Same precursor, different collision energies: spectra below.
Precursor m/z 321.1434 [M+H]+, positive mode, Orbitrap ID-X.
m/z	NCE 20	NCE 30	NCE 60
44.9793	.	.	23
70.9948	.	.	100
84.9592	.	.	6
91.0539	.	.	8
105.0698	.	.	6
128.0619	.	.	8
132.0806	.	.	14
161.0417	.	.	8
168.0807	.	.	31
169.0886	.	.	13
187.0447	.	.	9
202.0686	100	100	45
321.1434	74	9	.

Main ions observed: 202.0686 C12H12NS+. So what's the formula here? C17H21FN2OS. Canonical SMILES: OCC1CC(F)CN1Cc1csc(CCc2ccccc2)n1.
